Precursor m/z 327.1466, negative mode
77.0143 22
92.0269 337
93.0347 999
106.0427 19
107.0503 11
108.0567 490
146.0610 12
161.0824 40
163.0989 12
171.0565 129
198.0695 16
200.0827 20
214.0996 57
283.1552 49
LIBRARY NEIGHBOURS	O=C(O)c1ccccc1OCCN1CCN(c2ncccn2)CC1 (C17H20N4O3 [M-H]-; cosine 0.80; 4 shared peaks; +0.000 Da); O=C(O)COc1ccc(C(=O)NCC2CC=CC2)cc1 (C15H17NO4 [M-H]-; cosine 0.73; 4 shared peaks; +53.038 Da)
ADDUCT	[M-H]-
CANDIDATE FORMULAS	C17H20N4O3 (+1.0 ppm), C11H26Cl2N6O (-1.9 ppm), C13H24F3N2O2P (+3.4 ppm), C15H27F3S2 (+9.9 ppm); 45 CHNOPSFCl formulas within 10 ppm
FORMULA	C17H20N4O3
FRAGMENTS	283.1552 C16H19N4O-; 161.0824 C8H9N4-; 108.0567 C5H6N3-; 93.0347 C6H5O-; 92.0269 C4H2N3-
NEUTRAL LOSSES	CO2 (carbon dioxide) to 283.1552
SMILES	n1cccnc1N1CCN(CCOc2cccc(C(=O)O)c2)CC1
NAME	3-{2-[4-(pyrimidin-2-yl)piperazin-1-yl]ethoxy}benzoic acid
INSTRUMENT	Bruker timsTOF Pro 2
COLLISION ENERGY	40 eV
CCS	187.2
